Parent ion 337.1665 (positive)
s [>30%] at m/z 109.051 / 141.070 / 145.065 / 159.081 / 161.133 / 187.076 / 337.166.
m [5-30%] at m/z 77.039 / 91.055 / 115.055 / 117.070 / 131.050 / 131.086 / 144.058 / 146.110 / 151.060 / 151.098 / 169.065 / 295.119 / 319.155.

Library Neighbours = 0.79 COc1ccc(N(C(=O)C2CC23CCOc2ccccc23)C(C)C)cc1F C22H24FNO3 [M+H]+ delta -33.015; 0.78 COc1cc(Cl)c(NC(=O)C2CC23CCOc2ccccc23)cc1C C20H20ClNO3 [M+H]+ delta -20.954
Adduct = [M+H]+
Formula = C19H20N4O2
Precursor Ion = C19H21N4O2+
Fragments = 187.076 C12H11O2+; 159.081 C11H11O+; 145.065 C10H9O+; 141.070 C11H9+; 109.051 C4H5N4+
Rdbe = 12
Smiles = CC(C)n1cc(C#N)c(NC(=O)C2CC23CCOc2ccccc23)n1
Instrument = Bruker timsTOF Pro 2
Collision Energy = 20/40/60 eV combined
Ccs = 191.5
